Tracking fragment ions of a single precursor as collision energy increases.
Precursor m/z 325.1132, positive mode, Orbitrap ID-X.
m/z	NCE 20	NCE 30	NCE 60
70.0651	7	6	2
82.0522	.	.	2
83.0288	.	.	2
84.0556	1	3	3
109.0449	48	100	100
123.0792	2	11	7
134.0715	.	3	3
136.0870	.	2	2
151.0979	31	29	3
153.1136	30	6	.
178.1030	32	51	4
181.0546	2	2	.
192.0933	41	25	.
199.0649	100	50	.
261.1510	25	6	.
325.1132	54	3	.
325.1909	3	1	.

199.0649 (C7H11N4OS+) is most intense at low collision energy but is overtaken by 109.0449 (C7H6F+) at high collision energy.
1. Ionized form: [M+H]+
2. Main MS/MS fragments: 199.0649 C7H11N4OS+, 153.1136 C7H13N4+, 151.0979 C7H11N4+, 123.0792 C6H9N3+, 109.0449 C7H6F+
3. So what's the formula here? C14H17FN4O2S
4. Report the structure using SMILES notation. Cc1nc(C2CCCN2S(=O)(=O)Cc2cccc(F)c2)n[nH]1
5. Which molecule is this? 3-{1-[(3-FLUOROPHENYL)METHANESULFONYL]PYRROLIDIN-2-YL}-5-METHYL-4H-1,2,4-TRIAZOLE
